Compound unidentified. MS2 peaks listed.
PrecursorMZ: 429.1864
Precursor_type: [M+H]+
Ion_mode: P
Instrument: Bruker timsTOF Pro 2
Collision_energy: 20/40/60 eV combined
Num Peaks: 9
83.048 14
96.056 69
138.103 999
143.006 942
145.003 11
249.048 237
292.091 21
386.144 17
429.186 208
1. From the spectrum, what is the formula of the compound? C23H26ClFN4O
2. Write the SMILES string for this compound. c1cc(OCc2c(F)cccc2Cl)ccc1CNC(C)c1nnc2n1CCCCC2
